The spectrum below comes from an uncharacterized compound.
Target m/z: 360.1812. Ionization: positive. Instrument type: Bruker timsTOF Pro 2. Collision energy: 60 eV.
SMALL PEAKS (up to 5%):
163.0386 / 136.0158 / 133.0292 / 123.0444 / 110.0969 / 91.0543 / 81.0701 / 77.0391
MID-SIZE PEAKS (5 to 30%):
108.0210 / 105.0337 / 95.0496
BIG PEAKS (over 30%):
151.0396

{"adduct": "[M+H]+", "neutral_mass": "359.1733", "precursor_ion": "C20H26NO5+", "fragments": "151.0396 C8H7O3+; 108.0210 C6H4O2+; 105.0337 C7H5O+; 95.0496 C6H7O+; 77.0391 C6H5+", "diagnostic_ions": "105.0337 = benzoyl, 77.0391 = phenyl", "formula": "C20H25NO5", "rdbe": "9", "groups": "carboxylic acid; amide; methoxy; benzene ring; pyrrolidine", "smiles": "COc1ccc(C(=O)N2CC(C(=O)O)C(C3CC3)C2)c(OCC2CC2)c1", "name": "(3R,4R)-4-cyclopropyl-1-[2-(cyclopropylmethoxy)-4-methoxybenzoyl]pyrrolidine-3-carboxylic acid"}
